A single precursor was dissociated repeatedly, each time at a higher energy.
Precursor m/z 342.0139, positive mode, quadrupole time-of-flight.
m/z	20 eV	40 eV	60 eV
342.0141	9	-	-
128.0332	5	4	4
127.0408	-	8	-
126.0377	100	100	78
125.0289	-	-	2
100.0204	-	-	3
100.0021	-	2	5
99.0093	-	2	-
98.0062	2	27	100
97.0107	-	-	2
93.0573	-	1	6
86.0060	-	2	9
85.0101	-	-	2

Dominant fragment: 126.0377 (C6H8NS+) at low energy, 98.0062 (C4H4NS+) at high energy.
Q: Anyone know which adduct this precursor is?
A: [M+H]+
Q: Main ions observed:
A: 126.0377 C6H8NS+; 98.0062 C4H4NS+
Q: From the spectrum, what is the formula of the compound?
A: C13H12ClN3O2S2
Q: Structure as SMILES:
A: c1(S(=O)(=O)NC(CC)c2nccs2)cc(Cl)ccc1C#N
